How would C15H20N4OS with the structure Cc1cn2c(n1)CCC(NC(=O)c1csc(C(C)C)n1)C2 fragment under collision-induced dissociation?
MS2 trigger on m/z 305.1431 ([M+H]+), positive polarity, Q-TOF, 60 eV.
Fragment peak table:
83.9908 Th / 0.39 [C3H2NS+]; 95.0610 Th / 0.47 [C5H7N2+]; 96.0685 Th / 0.52 [C5H8N2+]; 120.0686 Th / 0.62 [C7H8N2+]; 133.0766 Th / 0.58 [C8H9N2+]; 135.0923 Th / 1.00 [C8H11N2+]; 154.0325 Th / 0.84 [C7H8NOS+]; 178.0980 Th / 0.77 [C9H12N3O+]
CCS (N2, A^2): 176.4
